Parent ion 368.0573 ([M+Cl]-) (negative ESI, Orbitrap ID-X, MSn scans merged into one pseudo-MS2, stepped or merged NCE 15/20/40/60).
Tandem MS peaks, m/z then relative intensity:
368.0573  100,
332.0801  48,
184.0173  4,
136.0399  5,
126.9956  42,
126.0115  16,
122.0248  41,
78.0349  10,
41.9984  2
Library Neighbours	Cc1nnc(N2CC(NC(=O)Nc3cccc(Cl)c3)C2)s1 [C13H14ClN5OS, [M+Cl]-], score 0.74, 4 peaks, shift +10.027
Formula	C16H16ClN3O3
Fragments	332.0801 C16H15ClN3O3-; 184.0173 C8H7ClNO2-; 126.9956 C6H4ClO-; 78.0349 C5H4N-
Neutral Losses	ClH (hydrogen chloride) to 332.0801
Diagnostic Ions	41.9984 = cyanate
Smiles	O=C(COc1ccccc1Cl)NCCNC(=O)c1cccnc1
Name	N-{2-[2-(2-Chloro-phenoxy)-acetylamino]-ethyl}-nicotinamide
